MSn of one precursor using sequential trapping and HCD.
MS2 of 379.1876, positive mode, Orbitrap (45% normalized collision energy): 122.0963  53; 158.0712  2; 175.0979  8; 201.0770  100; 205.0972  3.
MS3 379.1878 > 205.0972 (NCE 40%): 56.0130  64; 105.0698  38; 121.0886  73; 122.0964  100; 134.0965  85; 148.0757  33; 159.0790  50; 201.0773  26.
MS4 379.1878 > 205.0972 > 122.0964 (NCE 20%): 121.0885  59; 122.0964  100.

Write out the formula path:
C20H23N6O2+ -(C9H10N4)-> C11H13N2O2+ -(C3HNO2)-> C8H12N+
How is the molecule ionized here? [M+H]+. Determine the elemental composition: C20H22N6O2. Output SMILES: Cc1cccc(C)c1NC(=O)CNC(=O)NCc1ccnc(-n2ccnc2)c1.
